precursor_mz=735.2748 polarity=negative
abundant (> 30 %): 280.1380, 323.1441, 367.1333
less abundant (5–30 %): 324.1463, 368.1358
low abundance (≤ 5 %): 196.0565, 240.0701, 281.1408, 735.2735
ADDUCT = [2M-H]-
NEUTRAL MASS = 368.1406
FORMULA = C17H24N2O5S
RDBE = 7
SMILES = CC(C)(C(=O)O)C(=O)NCc1cccc(S(=O)(=O)N2CCCCC2)c1
INSTRUMENT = Bruker timsTOF Pro 2
COLLISION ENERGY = 20/40/60 eV combined
CCS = 253.1
